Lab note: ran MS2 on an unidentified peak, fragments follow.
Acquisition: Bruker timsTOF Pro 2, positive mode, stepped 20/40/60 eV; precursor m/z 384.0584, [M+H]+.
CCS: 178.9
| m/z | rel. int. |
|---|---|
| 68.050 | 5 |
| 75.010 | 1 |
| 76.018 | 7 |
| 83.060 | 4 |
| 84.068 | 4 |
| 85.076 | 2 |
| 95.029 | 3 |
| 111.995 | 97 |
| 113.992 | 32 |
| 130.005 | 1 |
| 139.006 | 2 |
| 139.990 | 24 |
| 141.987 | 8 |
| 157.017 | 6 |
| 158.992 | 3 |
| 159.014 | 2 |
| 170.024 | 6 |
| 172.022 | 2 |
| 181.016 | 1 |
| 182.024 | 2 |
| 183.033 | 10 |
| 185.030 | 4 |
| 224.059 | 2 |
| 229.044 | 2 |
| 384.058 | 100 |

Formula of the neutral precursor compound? C16H15ClFN3O3S
Connectivity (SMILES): O=C(c1cc(Cl)ccn1)N1CCN(S(=O)(=O)c2ccccc2F)CC1
